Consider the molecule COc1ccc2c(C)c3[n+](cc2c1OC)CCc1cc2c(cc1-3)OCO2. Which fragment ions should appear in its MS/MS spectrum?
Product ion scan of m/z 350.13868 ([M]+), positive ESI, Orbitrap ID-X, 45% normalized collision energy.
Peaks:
strong (>30%): 350.13818 335.11487 334.10706 306.11237
medium (5-30%): 320.09131 318.11221 289.10968
weak (<5%): 305.10486 292.09692
